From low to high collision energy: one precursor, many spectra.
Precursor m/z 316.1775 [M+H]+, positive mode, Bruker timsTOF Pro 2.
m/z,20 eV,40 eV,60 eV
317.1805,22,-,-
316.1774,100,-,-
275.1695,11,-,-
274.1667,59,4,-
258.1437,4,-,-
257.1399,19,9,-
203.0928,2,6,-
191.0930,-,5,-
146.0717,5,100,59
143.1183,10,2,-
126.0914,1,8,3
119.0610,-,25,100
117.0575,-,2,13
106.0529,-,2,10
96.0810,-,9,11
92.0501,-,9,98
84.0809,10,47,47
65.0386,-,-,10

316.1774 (C16H22N5O2+) dominates at low energy and 119.0610 (C7H7N2+) at high energy.
Question: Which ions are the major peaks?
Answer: 274.1667 C14H20N5O+, 257.1399 C14H17N4O+, 146.0717 C8H8N3+, 119.0610 C7H7N2+, 96.0810 C6H10N+, 92.0501 C6H6N+, 84.0809 C5H10N+, 65.0386 C5H5+
Question: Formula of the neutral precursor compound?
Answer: C16H21N5O2
Question: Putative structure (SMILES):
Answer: CC(=O)NC1CCCN(C(=O)Cn2cc(-n3cccc3)cn2)C1
Question: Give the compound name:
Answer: N-(1-{2-[4-(1H-pyrrol-1-yl)-1H-pyrazol-1-yl]acetyl}piperidin-3-yl)acetamide
